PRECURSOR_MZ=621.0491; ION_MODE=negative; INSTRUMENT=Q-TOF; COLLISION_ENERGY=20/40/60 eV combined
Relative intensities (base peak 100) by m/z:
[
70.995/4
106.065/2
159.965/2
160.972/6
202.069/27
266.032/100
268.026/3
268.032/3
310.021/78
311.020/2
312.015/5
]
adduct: [2M-H]-
formula: C13H13NO4S2
groups: carboxylic acid; aniline nitrogen; sulfonamide; benzene ring; thiophene
smiles: Cc1ccccc1NS(=O)(=O)c1cc(C)c(C(=O)O)s1
